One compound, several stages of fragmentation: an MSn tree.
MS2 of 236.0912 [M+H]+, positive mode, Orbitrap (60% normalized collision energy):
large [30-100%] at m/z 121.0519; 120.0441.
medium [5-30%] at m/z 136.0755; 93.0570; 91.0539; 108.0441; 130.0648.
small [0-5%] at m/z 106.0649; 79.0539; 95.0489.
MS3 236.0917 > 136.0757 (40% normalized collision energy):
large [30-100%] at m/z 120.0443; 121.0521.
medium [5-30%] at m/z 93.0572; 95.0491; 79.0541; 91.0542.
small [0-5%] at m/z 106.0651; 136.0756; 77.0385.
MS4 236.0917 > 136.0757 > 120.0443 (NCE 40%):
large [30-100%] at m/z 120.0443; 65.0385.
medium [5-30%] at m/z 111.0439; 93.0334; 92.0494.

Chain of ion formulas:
C12H14NO4+ -(C4H4O3)-> C8H10NO+ -(CH4)-> C7H6NO+
- Best-fit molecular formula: C12H13NO4
- Assigned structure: COc1ccccc1N1CC(C(=O)O)CC1=O
